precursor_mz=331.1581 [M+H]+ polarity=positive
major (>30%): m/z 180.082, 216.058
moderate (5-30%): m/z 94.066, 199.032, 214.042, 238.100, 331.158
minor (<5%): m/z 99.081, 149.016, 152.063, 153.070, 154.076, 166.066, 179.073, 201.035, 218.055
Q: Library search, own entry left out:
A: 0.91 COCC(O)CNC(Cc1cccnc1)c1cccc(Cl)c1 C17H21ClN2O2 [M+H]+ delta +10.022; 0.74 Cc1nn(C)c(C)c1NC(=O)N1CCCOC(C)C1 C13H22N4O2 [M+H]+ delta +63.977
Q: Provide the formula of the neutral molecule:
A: C19H23ClN2O
Q: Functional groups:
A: secondary amine; benzene ring; pyridine; aryl chloride
Q: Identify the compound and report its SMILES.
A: Clc1cccc(C(Cc2cccnc2)NCC2CCOCC2)c1
Q: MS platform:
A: Bruker timsTOF Pro 2
Q: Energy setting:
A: stepped 20/40/60 eV
Q: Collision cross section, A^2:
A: 177.7
